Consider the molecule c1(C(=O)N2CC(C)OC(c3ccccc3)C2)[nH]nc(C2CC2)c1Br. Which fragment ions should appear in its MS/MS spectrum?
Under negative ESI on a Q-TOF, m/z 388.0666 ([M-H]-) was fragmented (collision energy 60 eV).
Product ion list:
78.9184:100 Br-
117.9289:13
119.0492:3 C8H7O-
184.9716:45 C6H6BrN2-
Ion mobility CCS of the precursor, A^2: 266.4
